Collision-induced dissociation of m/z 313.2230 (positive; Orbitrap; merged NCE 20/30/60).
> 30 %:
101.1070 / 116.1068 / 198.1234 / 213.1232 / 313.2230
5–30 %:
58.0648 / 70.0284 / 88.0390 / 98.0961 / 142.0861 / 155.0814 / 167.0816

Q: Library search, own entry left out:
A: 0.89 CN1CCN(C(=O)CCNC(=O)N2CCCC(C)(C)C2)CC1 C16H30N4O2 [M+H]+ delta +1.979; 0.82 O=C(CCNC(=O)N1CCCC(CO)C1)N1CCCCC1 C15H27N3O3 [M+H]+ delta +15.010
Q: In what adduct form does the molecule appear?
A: [M+H]+
Q: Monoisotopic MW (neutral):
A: 312.2161
Q: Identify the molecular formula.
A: C15H28N4O3
Q: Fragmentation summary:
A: 213.1232 C10H17N2O3+; 198.1234 C9H16N3O2+; 116.1068 C6H14NO+
Q: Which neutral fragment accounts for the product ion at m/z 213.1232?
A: C5H12N2
Q: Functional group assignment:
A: amide, alcohol, tertiary amine, urea, piperidine, piperazine
Q: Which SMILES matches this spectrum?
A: CN1CCN(C(=O)CCNC(=O)N2CCCC(CO)C2)CC1
